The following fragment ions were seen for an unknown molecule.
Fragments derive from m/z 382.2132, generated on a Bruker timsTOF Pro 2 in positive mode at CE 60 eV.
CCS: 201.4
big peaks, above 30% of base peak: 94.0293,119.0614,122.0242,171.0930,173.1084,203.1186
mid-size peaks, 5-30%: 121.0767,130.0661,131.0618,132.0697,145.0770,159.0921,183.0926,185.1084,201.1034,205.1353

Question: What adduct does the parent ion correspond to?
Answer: [M+H]+
Question: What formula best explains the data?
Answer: C22H27N3O3
Question: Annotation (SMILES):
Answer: O=C(Nc1ccccc1N1CCC(CO)CC1)c1ccnc(OC2CCC2)c1
